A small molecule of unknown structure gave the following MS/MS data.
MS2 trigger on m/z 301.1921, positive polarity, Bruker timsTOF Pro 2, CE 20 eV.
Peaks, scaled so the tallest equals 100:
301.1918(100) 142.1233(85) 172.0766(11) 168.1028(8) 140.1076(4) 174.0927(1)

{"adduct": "[M+H]+", "formula": "C18H24N2O2", "rdbe": "8", "groups": "alcohol; tertiary amine; benzene ring; piperidine", "smiles": "Cc1ccc(-c2cc(CN3CCC(CO)CC3C)on2)cc1"}
